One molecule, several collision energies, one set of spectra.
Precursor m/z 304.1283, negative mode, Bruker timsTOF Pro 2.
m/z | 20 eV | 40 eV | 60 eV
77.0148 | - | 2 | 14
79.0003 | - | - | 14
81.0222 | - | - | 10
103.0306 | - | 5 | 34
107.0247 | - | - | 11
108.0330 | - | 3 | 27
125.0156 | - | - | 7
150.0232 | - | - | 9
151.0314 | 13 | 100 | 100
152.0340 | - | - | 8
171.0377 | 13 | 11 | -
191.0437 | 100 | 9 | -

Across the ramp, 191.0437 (C7H6F3N2O-) is the base peak at the low end and 151.0314 (C7H4FN2O-) at the high end.
Adduct: [M-H]-
Formula: C13H18F3N3O2
Smiles: CCC(CC)NC(=O)Nc1ccnc(OCC(F)(F)F)c1
Name: 3-(pentan-3-yl)-1-[2-(2,2,2-trifluoroethoxy)pyridin-4-yl]urea
